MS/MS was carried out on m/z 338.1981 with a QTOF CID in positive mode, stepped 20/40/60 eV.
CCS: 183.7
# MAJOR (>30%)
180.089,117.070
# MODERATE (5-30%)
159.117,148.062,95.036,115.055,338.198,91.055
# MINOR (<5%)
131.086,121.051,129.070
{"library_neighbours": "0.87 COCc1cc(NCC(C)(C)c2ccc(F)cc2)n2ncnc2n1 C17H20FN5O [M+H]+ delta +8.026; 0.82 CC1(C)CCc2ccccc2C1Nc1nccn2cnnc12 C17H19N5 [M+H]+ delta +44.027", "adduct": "[M+H]+", "neutral_mass": "337.1903", "formula": "C19H23N5O", "rdbe": "11", "smiles": "COCc1cc(NC2c3ccccc3CCCC2C)n2ncnc2n1"}
